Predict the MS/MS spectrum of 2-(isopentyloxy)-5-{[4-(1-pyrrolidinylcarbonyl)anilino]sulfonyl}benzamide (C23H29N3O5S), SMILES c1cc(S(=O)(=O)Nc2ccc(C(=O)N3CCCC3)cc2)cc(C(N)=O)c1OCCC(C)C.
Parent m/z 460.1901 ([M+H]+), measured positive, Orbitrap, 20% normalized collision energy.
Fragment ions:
  372.091 <2.2> <C19H18NO5S+>
  374.106 <7.2> <C19H20NO5S+>
  390.111 <3.1> <C18H20N3O5S+>
  407.127 <46.0>
  443.164 <9.5> <C23H27N2O5S+>
  460.191 <100.0> <C23H30N3O5S+>
